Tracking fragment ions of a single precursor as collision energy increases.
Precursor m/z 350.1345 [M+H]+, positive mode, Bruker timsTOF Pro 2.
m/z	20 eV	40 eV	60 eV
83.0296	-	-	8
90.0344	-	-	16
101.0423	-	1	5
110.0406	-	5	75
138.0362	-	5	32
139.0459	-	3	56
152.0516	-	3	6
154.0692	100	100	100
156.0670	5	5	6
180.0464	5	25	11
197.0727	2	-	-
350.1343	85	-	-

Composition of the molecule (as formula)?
C17H20FN3O2S
Inferred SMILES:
CCc1nc(CCNC(=O)c2ccc(F)c(NC(C)=O)c2)sc1C
